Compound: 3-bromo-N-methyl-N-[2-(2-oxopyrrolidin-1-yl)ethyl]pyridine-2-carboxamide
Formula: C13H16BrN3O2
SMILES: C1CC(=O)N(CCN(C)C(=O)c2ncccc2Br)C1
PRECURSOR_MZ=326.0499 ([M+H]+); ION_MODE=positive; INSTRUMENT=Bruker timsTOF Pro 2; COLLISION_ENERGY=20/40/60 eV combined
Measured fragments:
69.035 5
84.082 7
112.076 100
125.108 62
155.945 81
183.940 16
240.998 58
326.051 66
Ion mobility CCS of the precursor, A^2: 157.6
